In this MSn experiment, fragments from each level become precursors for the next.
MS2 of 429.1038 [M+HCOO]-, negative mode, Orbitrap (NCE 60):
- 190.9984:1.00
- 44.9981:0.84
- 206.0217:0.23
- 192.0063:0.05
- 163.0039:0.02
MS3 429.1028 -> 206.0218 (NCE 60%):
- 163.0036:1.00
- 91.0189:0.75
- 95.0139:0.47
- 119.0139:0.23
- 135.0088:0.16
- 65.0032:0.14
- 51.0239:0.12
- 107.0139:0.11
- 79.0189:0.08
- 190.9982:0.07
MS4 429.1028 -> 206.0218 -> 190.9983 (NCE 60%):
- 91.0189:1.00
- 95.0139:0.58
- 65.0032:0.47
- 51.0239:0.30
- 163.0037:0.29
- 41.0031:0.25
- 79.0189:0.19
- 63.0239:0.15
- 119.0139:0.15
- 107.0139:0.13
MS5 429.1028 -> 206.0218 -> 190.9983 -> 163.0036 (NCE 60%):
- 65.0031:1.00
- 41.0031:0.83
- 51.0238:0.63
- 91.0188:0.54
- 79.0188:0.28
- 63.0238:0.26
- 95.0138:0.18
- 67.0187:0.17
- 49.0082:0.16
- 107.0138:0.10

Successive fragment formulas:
C18H21O12- -(C8H15O7)-> C10H6O5- -(CH3)-> C9H3O5- -(CO)-> C8H3O4-
Formula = C17H20O10
Class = Phenylpropanoids and polyketides > Coumarins and derivatives > Coumarin glycosides
Np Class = Shikimates and Phenylpropanoids > Coumarins > Simple coumarins
Smiles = COc1cc2ccc(=O)oc2c(OC2OC(CO)C(O)C(O)C2O)c1OC
Name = 6,7-dimethoxy-8-[(2S,3R,4S,5S,6R)-3,4,5-trihydroxy-6-(hydroxymethyl)oxan-2-yl]oxychromen-2-one
